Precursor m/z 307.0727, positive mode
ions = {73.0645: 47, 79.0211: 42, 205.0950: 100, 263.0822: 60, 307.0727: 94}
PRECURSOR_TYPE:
[M+Na]+
Deduce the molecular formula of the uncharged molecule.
C12H16N2O4S
Identify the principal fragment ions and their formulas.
263.0822 C11H16N2NaO2S+, 73.0645 C4H9O+
Which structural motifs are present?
carboxylic acid, amide, thiazole
Best-matching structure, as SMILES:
O=C(O)c1csc(CCNC(=O)C2CCCCO2)n1
MS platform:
Orbitrap ID-X
Energy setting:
NCE 30%
